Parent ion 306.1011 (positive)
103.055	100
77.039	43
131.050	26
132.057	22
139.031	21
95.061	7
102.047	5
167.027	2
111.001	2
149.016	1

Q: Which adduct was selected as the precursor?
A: [M+H]+
Q: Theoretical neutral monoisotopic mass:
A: 305.0931
Q: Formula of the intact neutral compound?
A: C15H16ClN3O2
Q: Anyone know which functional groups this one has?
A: amide; benzene ring; pyrazole; aryl chloride
Q: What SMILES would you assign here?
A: Cc1cnn(CC(=O)NC2CCOc3c(Cl)cccc32)c1
Q: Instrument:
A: Bruker timsTOF Pro 2
Q: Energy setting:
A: 60 eV
Q: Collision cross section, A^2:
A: 177.3
